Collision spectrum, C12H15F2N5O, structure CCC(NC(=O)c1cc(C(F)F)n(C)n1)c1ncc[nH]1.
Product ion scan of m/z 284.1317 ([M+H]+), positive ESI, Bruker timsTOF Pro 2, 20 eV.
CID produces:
over 30%: 109.077,284.132 [C12H16F2N5O+]
5 to 30%: 176.064 [C6H8F2N3O+],159.038 [C6H5F2N2O+]
up to 5%: 267.107 [C12H13F2N4O+]
Ion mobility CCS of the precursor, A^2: 165.8
